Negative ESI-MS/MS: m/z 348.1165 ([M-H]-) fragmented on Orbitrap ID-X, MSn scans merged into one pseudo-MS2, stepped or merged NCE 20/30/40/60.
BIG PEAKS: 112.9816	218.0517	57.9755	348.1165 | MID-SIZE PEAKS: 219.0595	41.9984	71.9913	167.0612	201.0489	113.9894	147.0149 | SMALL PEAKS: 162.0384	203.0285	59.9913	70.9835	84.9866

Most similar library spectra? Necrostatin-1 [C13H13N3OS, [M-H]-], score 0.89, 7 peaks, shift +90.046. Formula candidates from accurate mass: C10H17F2N9OS (-2.0 ppm), C10H23ClF2N5O2P (-2.3 ppm), C11H23Cl2F2N5O (-2.9 ppm), C20H19N3OS (-3.2 ppm), C17H20ClF4N (+5.0 ppm); 40 CHNOPSFCl formulas within 5 ppm. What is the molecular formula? C20H19N3OS. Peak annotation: 218.0517 C11H10N2OS-; 112.9816 C3HN2OS-; 57.9755 CNS-. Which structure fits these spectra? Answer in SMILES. CC(c1ccccc1)N1C(=O)C(Cc2c[nH]c3ccccc23)NC1=S.
